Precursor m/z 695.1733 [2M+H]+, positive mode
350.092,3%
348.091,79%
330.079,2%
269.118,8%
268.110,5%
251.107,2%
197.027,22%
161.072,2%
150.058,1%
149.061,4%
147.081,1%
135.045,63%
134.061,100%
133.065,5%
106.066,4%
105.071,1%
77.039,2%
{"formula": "C17H17NO5S", "fragments": "348.091 C17H18NO5S+; 135.045 C8H7O2+; 134.061 C8H8NO+", "diagnostic_ions": "77.039 = phenyl", "groups": "carboxylic acid, sulfonamide, benzene ring", "name": "3-[(3,4-dihydro-2H-1-benzopyran-6-sulfonamido)methyl]benzoic acid", "smiles": "O=C(O)c1cccc(CNS(=O)(=O)c2ccc3c(c2)CCCO3)c1", "instrument": "Bruker timsTOF Pro 2", "collision_energy": "20/40/60 eV combined", "ccs": "246.8"}
